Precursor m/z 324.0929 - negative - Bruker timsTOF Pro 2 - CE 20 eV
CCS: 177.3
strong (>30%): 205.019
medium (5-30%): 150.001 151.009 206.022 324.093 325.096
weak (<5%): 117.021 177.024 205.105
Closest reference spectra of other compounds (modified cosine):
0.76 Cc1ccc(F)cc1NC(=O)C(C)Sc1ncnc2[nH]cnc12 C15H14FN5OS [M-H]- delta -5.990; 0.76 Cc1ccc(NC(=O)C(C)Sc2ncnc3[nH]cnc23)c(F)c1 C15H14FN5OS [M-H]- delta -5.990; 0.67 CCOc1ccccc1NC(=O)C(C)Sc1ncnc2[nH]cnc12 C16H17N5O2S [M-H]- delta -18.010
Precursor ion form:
[M-H]-
Q: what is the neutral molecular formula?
C16H15N5OS
Unsaturation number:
12
Inferred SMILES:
C1Cc2ccccc2N1C(=O)C(C)Sc1ncnc2[nH]cnc12
